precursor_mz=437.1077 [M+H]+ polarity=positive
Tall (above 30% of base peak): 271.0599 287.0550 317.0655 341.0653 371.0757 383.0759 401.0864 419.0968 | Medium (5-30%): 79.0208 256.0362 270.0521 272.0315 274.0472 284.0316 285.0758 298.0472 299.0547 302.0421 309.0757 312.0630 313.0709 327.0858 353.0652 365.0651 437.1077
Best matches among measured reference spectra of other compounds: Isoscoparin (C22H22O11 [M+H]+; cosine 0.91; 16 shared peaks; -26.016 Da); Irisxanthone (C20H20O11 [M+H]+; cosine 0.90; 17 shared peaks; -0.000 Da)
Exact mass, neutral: 436.1006
Which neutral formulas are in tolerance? C20H20O11 (-0.3 ppm), C15H27Cl2FN2O5S (+0.6 ppm), C13H20N6O9S (-1.9 ppm), C15H23F3O9S (-2.4 ppm); 149 CHNOPSFCl formulas within 5 ppm
What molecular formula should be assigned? C20H20O11
Which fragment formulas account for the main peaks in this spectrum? 341.0653 C18H13O7+; 317.0655 C16H13O7+; 287.0550 C15H11O6+
Biosynthetic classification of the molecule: Shikimates and Phenylpropanoids > Xanthones
Substructures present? phenol, alcohol, methoxy, benzene ring
What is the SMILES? COc1cc2c(=O)c3c(O)c(C4OC(CO)C(O)C(O)C4O)c(O)cc3oc2cc1O
What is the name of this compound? 7-O-Methylmangiferin
MS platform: Orbitrap ID-X
Energy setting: merged NCE 15/20/60
